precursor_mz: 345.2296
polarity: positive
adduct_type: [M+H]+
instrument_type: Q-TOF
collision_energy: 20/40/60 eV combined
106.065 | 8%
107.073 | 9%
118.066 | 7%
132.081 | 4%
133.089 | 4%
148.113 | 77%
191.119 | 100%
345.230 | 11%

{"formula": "C19H28N4O2", "smiles": "C1CCCC2NC(=O)CN(C(=O)NC(c3ncccc3C)C(C)C)C12"}
